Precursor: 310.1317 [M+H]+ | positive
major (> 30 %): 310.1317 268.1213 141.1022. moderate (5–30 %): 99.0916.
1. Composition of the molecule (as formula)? C15H20ClN3O2
2. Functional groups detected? amide, tertiary amine, benzene ring, piperazine, aryl chloride
3. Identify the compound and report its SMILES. CC(=O)N1CCN(CC(=O)Nc2cc(Cl)ccc2C)CC1
4. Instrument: Orbitrap ID-X
5. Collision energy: NCE 15
